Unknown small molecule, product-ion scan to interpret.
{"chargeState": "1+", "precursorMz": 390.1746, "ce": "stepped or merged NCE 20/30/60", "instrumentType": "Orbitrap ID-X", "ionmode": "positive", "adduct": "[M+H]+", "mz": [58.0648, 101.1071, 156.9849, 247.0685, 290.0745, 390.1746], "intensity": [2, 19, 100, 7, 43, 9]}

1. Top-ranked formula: C21H25ClFN3O
2. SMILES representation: Cc1ccc(C(CNC(=O)c2c(F)cccc2Cl)N2CCN(C)CC2)cc1
